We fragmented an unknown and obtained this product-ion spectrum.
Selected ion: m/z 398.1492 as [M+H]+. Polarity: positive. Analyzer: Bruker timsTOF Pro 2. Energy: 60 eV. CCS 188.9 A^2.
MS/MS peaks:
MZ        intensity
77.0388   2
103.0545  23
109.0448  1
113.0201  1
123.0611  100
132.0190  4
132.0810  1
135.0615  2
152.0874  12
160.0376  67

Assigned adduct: [M+H]+. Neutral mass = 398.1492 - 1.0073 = 397.1419 Da.
Elemental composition C19H19F4N3O2 (+1.5 ppm, RDBE 10), picked from 127 formulas within 10 ppm.
Main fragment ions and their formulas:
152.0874 C9H11FN+, loss of C10H9F3N2O2
103.0545 C8H7+, loss of C11H13F4N3O2
Bond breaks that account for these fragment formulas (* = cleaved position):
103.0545 *CCc1ccc(*)cc1
Annotation: c1(CCNC(=O)CN(C)CC(=O)Nc2ccc(F)c(F)c2F)ccc(F)cc1, C19H19F4N3O2
